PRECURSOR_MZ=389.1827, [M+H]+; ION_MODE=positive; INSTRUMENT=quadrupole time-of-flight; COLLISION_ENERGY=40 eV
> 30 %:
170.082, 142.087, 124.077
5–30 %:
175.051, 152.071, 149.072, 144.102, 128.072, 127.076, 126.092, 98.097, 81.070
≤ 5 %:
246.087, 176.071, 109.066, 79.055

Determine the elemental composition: C19H24N4O5
SMILES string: COc1ccccc1-c1noc(C(C)NC(=O)N2CCC(C(=O)O)C(C)C2)n1
What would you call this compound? 1-({1-[3-(2-methoxyphenyl)-1,2,4-oxadiazol-5-yl]ethyl}carbamoyl)-3-methylpiperidine-4-carboxylic acid
